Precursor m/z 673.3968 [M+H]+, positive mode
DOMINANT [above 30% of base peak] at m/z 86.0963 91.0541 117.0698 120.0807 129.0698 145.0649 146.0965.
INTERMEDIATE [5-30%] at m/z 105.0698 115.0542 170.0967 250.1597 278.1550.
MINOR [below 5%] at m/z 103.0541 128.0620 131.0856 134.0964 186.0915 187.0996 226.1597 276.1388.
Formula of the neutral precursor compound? C39H52N4O6. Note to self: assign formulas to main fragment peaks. 278.1550 C19H20NO+, 146.0965 C10H12N+, 145.0649 C10H9O+, 129.0698 C10H9+, 120.0807 C8H10N+, 117.0698 C9H9+, 91.0541 C7H7+, 86.0963 C5H12N+. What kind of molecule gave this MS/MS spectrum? Hybrid peptides. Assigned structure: CC(C)CC(NC(=O)C(Cc1ccccc1)CC(O)C(Cc1ccccc1)NC(=O)OC(C)(C)C)C(=O)NC(Cc1ccccc1)C(N)=O. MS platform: Orbitrap ID-X. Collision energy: NCE 60%.
